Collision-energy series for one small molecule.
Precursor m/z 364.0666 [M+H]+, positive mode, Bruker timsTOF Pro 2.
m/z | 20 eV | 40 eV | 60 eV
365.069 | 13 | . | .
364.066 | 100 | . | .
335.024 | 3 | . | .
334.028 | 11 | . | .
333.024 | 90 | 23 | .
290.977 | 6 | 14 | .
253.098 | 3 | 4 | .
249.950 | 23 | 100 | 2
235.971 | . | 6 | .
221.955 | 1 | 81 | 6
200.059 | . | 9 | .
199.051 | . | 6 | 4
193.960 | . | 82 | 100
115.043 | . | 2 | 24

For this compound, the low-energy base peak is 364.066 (C16H19BrN3O2+) and the high-energy base peak is 193.960 (C8H5BrN+).
Q: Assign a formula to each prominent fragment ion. 333.024 C15H14BrN2O2+, 290.977 C12H8BrN2O2+, 249.950 C10H5BrNO2+, 221.955 C9H5BrNO+, 193.960 C8H5BrN+, 115.043 C8H5N+. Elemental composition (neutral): C16H18BrN3O2. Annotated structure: C1CCN(C(=O)c2cc(O)nc3ccc(Br)cc23)CC1NC.
